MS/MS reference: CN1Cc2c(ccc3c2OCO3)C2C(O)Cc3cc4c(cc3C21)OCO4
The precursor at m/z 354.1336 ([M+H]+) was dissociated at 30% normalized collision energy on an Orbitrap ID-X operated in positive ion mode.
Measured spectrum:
135.044 [9] 161.060 [3] 163.039 [5] 188.071 [2]
247.076 [13] 265.086 [3] 275.071 [100] 293.081 [3]
295.097 [9] 305.081 [35] 323.092 [33] 336.124 [10]
354.134 [32]
